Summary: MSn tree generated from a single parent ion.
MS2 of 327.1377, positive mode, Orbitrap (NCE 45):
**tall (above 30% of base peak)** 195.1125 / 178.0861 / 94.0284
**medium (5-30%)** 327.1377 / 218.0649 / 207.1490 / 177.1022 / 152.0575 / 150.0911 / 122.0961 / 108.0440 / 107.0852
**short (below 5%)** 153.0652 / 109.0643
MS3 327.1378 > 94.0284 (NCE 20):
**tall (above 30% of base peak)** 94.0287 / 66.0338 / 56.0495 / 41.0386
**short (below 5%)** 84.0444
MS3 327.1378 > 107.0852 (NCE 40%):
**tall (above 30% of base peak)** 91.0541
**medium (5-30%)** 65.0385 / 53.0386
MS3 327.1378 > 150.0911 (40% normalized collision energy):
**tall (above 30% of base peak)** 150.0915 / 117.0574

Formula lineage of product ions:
C15H23N2O4S+ -(C10H19NO3S)-> C5H4NO+
C15H23N2O4S+ -(C6H11NO3S)-> C9H12NO+
Q: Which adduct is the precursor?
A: [M+H]+
Q: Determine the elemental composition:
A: C15H22N2O4S
Q: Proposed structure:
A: CC(C)Cc1cc(C(=O)NC2(C)CCS(=O)(=O)C2)cc(=O)[nH]1
